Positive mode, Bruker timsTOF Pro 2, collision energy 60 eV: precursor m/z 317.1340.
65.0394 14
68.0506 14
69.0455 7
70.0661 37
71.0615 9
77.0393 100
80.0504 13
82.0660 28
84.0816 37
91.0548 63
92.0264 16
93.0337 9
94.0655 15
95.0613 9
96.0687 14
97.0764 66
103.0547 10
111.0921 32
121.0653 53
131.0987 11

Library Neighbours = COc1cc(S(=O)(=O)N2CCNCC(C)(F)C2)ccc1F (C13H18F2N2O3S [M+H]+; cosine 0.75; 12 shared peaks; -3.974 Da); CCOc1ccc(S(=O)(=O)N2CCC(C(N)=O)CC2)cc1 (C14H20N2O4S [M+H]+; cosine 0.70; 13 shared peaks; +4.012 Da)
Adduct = [M+H]+
Neutral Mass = 316.1257
Candidate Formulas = C9H25ClN6S2 (-1.1 ppm), C14H21FN2O3S (+3.3 ppm), C12H18F2N6S (-4.6 ppm), C22H20S (-5.8 ppm), C15H14F2N6 (+6.1 ppm); 51 CHNOPSFCl formulas within 10 ppm
Formula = C14H21FN2O3S
Fragments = 121.0653 C8H9O+, 97.0764 C5H9N2+, 91.0548 C7H7+, 84.0816 C5H10N+, 70.0661 C4H8N+
Smiles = CCOc1cccc(S(=O)(=O)N2CCNCC(C)(F)C2)c1
